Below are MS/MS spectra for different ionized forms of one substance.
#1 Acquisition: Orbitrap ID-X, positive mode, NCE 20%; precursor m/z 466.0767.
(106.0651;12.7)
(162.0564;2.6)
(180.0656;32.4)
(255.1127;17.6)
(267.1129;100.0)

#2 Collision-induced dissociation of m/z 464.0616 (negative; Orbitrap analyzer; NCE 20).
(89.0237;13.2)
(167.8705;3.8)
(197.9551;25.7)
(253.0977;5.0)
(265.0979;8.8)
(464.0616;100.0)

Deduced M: 465.0694 from 466.0767 as [M+H]+, 465.0689 from 464.0616 as [M-H]-.
formula: C23H20BrN3O3
fragments: from the [M+H]+ precursor, 267.1129 C16H15N2O2+, 255.1127 C15H15N2O2+, 106.0651 C7H8N+
smiles: O=C(NCc1ccc(NC(=O)c2cc3c([nH]c2=O)CCC3)cc1)c1ccc(Br)cc1
